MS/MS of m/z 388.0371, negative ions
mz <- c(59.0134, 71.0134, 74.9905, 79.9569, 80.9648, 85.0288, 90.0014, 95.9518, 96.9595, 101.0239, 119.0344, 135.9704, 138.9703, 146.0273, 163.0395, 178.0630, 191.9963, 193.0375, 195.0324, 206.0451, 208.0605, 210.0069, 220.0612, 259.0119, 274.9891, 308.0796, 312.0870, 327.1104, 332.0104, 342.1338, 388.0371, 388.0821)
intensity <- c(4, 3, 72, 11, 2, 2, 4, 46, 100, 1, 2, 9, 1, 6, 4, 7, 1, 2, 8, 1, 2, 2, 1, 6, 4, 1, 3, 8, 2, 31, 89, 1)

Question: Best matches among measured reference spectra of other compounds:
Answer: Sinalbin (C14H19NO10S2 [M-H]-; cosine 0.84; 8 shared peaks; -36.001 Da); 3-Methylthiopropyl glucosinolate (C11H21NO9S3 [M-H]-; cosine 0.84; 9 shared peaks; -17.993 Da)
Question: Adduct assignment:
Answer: [M-H]-
Question: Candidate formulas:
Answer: C9H12F4N7O2PS (-0.8 ppm), C11H19NO10S2 (-1.7 ppm), C23H7N3O4 (+1.9 ppm), C9H18F3NO8S2 (+4.6 ppm); 96 CHNOPSFCl formulas within 5 ppm
Question: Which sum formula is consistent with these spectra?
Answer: C11H19NO10S2
Question: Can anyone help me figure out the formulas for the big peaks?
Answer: 135.9704 C2H2NO4S-; 96.9595 HO4S-; 95.9518 O4S-; 79.9569 O3S-; 74.9905 C2H3OS-
Question: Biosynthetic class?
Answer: Amino acids and Peptides / Amino acid glycosides
Question: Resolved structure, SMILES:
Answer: C=CC(O)CC(=NOS(=O)(=O)O)SC1OC(CO)C(O)C(O)C1O
Question: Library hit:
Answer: Progoitrin
Question: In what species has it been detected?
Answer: Brassica napus, Brassica oleracea, Brassica rapa, Raphanus sativus and 9 more
Question: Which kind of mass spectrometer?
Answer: Orbitrap ID-X
Question: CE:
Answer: merged NCE 20/30/60
